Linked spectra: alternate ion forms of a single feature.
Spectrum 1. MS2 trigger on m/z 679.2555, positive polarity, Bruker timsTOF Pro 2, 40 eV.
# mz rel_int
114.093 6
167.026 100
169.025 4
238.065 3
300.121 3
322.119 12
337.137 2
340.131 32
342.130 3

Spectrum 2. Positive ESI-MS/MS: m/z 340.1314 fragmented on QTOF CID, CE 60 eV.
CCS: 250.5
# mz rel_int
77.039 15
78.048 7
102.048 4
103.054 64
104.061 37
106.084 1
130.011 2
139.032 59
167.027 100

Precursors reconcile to 339.1241 from 679.2555 as [2M+H]+; 339.1241 from 340.1314 as [M+H]+.
Which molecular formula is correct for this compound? C17H22ClNO4
Main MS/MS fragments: from the [M+H]+ precursor, 167.027 C9H8ClO+, 139.032 C8H8Cl+, 104.061 C8H8+, 103.054 C8H7+, 77.039 C6H5+
Assigned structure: Cc1cc(Cl)c(C(=O)N(CCC(=O)O)C2CCOCC2)cc1C
What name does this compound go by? 3-[1-(2-chloro-4,5-dimethylphenyl)-N-(oxan-4-yl)formamido]propanoic acid
